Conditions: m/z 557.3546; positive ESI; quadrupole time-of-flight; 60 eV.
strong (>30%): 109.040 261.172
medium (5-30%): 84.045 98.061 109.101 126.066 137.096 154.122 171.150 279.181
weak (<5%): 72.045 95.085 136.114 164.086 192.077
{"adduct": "[2M+H]+", "formula": "C14H22N4O2", "rdbe": "6", "groups": "amide; lactam; pyrazole", "smiles": "Cc1c[nH]nc1C(=O)NC1CCC(=O)NC1C(C)(C)C"}
